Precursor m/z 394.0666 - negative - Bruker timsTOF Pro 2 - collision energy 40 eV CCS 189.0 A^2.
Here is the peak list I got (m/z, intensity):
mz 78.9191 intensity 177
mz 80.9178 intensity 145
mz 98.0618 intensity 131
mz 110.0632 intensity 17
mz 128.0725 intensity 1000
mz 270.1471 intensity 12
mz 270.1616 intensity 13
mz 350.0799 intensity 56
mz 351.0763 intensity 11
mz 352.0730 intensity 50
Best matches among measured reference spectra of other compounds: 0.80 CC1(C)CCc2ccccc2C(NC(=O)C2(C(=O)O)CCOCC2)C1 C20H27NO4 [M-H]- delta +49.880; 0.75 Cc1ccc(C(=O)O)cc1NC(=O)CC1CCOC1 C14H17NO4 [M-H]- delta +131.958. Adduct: [M-H]-. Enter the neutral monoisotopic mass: 395.0732. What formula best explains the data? C18H22BrNO4. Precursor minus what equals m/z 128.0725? C12H11BrO2. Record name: 4-({2-bromo-6,7,8,9-tetrahydro-5H-benzo[7]annulen-5-yl}carbamoyl)oxane-4-carboxylic acid. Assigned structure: O=C(O)C1(C(=O)NC2CCCCc3cc(Br)ccc32)CCOCC1.
